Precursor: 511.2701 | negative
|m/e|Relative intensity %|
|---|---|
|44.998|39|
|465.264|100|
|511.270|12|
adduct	[M+HCOO]-
formula	C30H34N4O
fragments	465.264 C30H33N4O-
class	Piperazines
name	4-(1,1'-Biphenyl)-2-yl-N-((4-cyanophenyl)methyl)-1-piperazinehexanamide
smiles	N#Cc1ccc(CNC(=O)CCCCCN2CCN(c3ccccc3-c3ccccc3)CC2)cc1
instrument	Orbitrap ID-X
collision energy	NCE 15
